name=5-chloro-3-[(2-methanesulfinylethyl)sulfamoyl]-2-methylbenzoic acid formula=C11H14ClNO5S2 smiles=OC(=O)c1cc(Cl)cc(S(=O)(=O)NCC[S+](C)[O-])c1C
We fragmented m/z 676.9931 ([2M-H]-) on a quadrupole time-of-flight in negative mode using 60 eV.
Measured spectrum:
```text
1) 77.006 -> 5 "C2H5OS-"
2) 84.995 -> 3
3) 139.032 -> 8
4) 169.995 -> 56 "C3H8NO3S2-"
5) 188.978 -> 100 "C7H6ClO2S-"
6) 203.989 -> 29 "C7H7ClNO2S-"
7) 230.004 -> 81 "C9H9ClNO2S-"
8) 248.015 -> 8 "C9H11ClNO3S-"
```
CCS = 231.9
